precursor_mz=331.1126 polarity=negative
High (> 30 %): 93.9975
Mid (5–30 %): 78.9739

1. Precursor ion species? [M-H]-
2. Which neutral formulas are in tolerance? C17H20N2O3S (+1.2 ppm), C12H23F3N2OS2 (-1.5 ppm), C17H18ClFN4 (-1.6 ppm), C16H25ClO3S (-4.3 ppm), C13H26ClFO4S (-7.7 ppm); 72 CHNOPSFCl formulas within 10 ppm
3. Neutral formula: C17H20N2O3S
4. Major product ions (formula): 93.9975 CH4NO2S-, 78.9739 HNO2S-
5. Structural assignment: c1(NC(=O)c2cc(C)cc(C)c2)ccc(CNS(C)(=O)=O)cc1
6. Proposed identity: N-[4-(methanesulfonamidomethyl)phenyl]-3,5-dimethylbenzamide
7. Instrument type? Bruker timsTOF Pro 2
8. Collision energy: 20 eV
9. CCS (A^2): 189.9
